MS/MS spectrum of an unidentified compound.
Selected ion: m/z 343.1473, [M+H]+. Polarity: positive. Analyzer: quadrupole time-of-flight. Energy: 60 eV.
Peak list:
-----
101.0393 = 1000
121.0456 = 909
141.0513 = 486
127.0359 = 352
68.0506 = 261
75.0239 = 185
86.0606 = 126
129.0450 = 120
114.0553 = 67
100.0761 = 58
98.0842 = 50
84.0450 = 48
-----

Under [M+H]+, neutral M equals 343.1473 - 1.0073 = 342.1400 Da.
Elemental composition C16H20F2N2O4 (+2.7 ppm, RDBE 7), picked from 66 formulas within 10 ppm.
Product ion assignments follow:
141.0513 C8H7F2+, loss of C8H14N2O4
127.0359 C7H5F2+, loss of C9H16N2O4
114.0553 C5H8NO2+, loss of C11H13F2NO2
86.0606 C4H8NO+, loss of C12H13F2NO3
68.0506 C4H6N+, loss of C12H15F2NO4
Everything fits CN(CC(=O)O)C1CN(C(=O)CCc2cc(F)ccc2F)CC1O, a C16H20F2N2O4 molecule.
